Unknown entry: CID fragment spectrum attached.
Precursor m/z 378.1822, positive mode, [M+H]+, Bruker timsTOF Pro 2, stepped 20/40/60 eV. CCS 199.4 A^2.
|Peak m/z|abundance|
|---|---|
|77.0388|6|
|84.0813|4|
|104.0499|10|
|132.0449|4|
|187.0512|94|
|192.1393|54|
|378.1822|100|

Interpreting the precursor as [M+H]+ gives M = 378.1822 - 1.0073, i.e. 377.1749 Da.
Mass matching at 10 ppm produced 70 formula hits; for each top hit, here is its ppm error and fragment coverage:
C19H24FN3O4 -0.4 ppm, 100%
C15H23N9OS +0.8 ppm, 100%
C22H23N3O3 +2.6 ppm, 100%
C17H24ClN7O +4.9 ppm, 100%
Tied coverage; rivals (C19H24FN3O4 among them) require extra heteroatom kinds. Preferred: C22H23N3O3, +2.6 ppm, RDBE 13.
Assigned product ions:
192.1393 C12H18NO+, loss of C10H6N2O2
187.0512 C10H7N2O2+, loss of C12H17NO
84.0813 C5H10N+, loss of C17H14N2O3; tetrahydropyridinium (piperidine type)
77.0388 C6H5+, loss of C16H19N3O3; phenyl
These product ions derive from COc1cccc(C2CCN(C(=O)c3nn(-c4ccccc4)cc3O)CC2)c1, molecular formula C22H23N3O3.
